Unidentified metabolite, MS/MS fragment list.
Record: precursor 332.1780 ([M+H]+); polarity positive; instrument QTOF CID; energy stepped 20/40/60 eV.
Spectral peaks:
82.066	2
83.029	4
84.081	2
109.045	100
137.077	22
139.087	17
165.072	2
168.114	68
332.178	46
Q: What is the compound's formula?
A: C18H22FN3O2
Q: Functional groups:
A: amide; benzene ring; piperidine; aryl fluoride
Q: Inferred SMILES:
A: Cc1noc(C2CCCN(C(=O)C(C)Cc3cccc(F)c3)C2)n1
Q: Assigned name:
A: 3-(3-fluorophenyl)-2-methyl-1-[3-(3-methyl-1,2,4-oxadiazol-5-yl)piperidin-1-yl]propan-1-one
